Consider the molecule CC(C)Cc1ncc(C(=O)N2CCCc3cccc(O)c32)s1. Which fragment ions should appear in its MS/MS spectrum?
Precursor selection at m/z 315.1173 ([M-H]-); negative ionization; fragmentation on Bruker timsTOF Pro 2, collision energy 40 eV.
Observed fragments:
tall (30-100%): 140.0540 [C7H10NS-]
medium (5-30%): 130.0638 [C9H8N-] 148.0756 [C9H10NO-] 174.0531
short (0-5%): 131.0370 [C8H5NO-]
